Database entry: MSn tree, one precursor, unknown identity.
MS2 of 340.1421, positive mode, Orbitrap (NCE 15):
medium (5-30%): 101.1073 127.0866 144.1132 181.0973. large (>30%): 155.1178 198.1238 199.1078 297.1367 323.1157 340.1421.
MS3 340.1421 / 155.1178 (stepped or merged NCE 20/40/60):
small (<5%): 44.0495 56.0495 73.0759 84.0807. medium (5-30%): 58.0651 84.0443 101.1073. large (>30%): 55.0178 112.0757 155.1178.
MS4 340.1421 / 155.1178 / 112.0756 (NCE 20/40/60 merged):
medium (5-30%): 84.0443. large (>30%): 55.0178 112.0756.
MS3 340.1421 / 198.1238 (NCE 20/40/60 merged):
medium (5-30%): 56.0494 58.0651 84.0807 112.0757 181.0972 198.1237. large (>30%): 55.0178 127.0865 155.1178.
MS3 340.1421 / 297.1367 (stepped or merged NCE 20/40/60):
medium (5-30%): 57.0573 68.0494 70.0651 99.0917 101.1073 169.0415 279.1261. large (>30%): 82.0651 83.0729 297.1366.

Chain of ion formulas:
C16H23ClN3O3+, minus C8H8ClNO2 gives C8H15N2O+, minus C2H5N gives C6H10NO+
C16H23ClN3O3+, minus C7H7ClO gives C9H16N3O2+
C16H23ClN3O3+, minus CHNO gives C15H22ClN2O2+
1. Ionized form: [M+H]+
2. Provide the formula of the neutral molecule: C16H22ClN3O3
3. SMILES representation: Cc1cc(Cl)ccc1OC(C)C(=O)N1CCCN(C(N)=O)CC1
